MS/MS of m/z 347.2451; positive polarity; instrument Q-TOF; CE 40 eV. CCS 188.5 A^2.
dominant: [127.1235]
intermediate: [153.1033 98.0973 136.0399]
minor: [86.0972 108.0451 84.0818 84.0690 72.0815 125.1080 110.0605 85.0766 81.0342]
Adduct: [M+H]+
MONOISOTOPIC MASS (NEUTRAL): 346.2369
Formula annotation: C19H30N4O2
What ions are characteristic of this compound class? 84.0818 = tetrahydropyridinium (piperidine type)
Functional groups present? tertiary amine; urea; piperidine; piperazine; furan
Name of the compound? 4-cyclopropyl-N-[2-(furan-2-yl)-2-(piperidin-1-yl)ethyl]piperazine-1-carboxamide
Deduced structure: c1(C(CNC(=O)N2CCN(C3CC3)CC2)N2CCCCC2)ccco1
